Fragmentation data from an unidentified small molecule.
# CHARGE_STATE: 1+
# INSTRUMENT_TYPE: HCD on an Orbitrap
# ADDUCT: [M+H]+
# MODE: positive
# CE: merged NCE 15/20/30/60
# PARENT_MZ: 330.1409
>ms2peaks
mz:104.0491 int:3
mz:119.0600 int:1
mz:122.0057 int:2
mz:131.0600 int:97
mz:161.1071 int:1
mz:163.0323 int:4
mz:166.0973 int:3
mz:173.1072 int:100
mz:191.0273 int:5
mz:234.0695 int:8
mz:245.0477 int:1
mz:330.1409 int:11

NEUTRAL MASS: 329.1340
PRECURSOR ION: C18H18F2N3O+
FRAGMENTS: 173.1072 C11H13N2+; 131.0600 C8H7N2+
FORMULA: C18H17F2N3O
RDBE: 11
GROUPS: amide; benzene ring; pyrazole; aryl fluoride
NAME: 3,4-DIFLUORO-N-{[1-(PROPAN-2-YL)-1H-INDAZOL-3-YL]METHYL}BENZAMIDE
SMILES: CC(C)n1nc(CNC(=O)c2ccc(F)c(F)c2)c2ccccc21
